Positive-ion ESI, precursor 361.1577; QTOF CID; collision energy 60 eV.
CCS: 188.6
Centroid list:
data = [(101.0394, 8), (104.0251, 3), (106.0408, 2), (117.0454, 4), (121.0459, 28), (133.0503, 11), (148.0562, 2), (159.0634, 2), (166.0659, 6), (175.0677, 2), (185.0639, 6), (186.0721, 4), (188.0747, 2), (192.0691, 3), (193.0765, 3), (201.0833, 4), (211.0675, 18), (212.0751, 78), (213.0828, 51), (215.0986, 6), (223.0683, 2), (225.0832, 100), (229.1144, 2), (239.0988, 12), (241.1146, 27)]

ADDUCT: [M+H]+
FORMULA: C20H17FN6
NAME: 4-{4-[4-(4-fluorophenyl)pyrimidin-2-yl]piperidin-1-yl}pyrimidine-2-carbonitrile
SMILES: N#Cc1nccc(N2CCC(c3nccc(-c4ccc(F)cc4)n3)CC2)n1
